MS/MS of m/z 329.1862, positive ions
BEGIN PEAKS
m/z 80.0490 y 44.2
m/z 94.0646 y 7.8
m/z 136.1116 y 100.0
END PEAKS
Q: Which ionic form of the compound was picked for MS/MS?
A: [M+H]+
Q: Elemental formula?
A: C19H24N2O3
Q: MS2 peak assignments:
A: 136.1116 C9H14N+, 94.0646 C6H8N+, 80.0490 C5H6N+
Q: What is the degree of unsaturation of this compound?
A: 9
Q: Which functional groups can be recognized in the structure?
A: amide, benzene ring
Q: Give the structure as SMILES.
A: CC(C)CC(C(=O)Nc1ccc2c(c1)OCCCO2)n1cccc1
Q: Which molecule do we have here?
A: N-(3,4-dihydro-2H-1,5-benzodioxepin-7-yl)-4-methyl-2-(1H-pyrrol-1-yl)pentanamide
Q: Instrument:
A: Orbitrap ID-X
Q: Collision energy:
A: NCE 30%
